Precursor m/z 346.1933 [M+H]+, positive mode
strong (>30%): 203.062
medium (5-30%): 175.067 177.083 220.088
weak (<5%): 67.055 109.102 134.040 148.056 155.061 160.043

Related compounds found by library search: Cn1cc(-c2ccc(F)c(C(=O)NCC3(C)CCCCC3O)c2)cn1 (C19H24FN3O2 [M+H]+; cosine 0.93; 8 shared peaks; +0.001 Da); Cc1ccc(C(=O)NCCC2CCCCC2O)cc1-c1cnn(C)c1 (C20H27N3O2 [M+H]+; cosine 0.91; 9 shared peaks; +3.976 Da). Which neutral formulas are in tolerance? C12H24FN9S (+0.2 ppm), C19H24FN3O2 (+2.2 ppm), C13H26F3N3O4 (-4.4 ppm); 40 CHNOPSFCl formulas within 10 ppm. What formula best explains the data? C19H24FN3O2. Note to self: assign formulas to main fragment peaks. 220.088 C11H11FN3O+, 203.062 C11H8FN2O+, 177.083 C10H10FN2+, 175.067 C10H8FN2+, 148.056 C9H7FN+, 109.102 C8H13+. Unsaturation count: 9. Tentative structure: Cn1cc(-c2ccc(F)c(C(=O)NCCC3CCCCC3O)c2)cn1. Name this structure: rac-2-fluoro-N-{2-[(1R,2R)-2-hydroxycyclohexyl]ethyl}-5-(1-methyl-1H-pyrazol-4-yl)benzamide. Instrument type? Bruker timsTOF Pro 2. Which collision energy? 40 eV. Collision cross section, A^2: 188.4.
